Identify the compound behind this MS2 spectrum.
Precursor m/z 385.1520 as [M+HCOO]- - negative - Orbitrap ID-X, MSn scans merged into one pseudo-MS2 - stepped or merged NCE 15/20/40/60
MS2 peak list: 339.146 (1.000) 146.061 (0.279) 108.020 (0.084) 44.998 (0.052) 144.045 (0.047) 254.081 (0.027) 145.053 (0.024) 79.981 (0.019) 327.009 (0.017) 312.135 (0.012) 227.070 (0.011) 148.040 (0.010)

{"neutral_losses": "CH2O2 (formic acid from the adduct) to 339.146", "formula": "C18H20N4O3", "smiles": "O=C1CCc2cc(C(=O)Nc3cnn(CC4CCCO4)c3)ccc2N1"}
